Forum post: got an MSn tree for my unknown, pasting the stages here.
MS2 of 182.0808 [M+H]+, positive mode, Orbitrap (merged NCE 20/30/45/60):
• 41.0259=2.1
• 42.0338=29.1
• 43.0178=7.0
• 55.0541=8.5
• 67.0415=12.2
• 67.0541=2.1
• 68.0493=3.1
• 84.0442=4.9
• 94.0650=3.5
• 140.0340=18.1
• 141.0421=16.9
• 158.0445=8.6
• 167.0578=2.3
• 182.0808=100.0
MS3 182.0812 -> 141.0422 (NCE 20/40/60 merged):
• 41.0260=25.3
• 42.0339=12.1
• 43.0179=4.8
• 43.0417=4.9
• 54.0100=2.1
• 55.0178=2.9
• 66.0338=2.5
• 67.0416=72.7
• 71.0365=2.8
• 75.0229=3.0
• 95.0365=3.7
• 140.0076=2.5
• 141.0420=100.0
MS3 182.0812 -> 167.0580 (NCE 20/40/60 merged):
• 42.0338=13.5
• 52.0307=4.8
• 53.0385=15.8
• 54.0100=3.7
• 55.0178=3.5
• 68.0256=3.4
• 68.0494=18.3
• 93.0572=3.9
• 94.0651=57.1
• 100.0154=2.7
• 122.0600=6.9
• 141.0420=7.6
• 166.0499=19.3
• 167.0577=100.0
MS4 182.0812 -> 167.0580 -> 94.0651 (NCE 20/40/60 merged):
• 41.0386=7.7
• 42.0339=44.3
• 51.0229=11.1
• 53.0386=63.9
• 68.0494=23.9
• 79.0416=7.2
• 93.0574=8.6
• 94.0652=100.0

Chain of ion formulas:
C9H12NO3+ -(C3H5)-> C6H7NO3+
C9H12NO3+ -(CH3)-> C8H9NO3+ -(C2HO3)-> C6H8N+
Formula	C9H11NO3
Smiles	C(=O)(O)c1oc(CC2CC2)nc1C
